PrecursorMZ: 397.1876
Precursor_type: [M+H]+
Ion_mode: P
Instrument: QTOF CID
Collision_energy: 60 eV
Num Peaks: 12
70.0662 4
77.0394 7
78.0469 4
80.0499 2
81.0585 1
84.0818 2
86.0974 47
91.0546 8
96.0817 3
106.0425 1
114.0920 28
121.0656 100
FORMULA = C21H24N4O4
FRAGMENTS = 121.0656 C8H9O+, 114.0920 C6H12NO+, 86.0974 C5H12N+
DIAGNOSTIC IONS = 121.0656 = methoxybenzyl; 91.0546 = benzyl/tropylium; 77.0394 = phenyl
RDBE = 12
GROUPS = methoxy, tertiary amine, benzene ring, pyridine, morpholine
SMILES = COc1ccc(COc2ccc(-c3noc(C4CN(C)CC(C)O4)n3)cn2)cc1
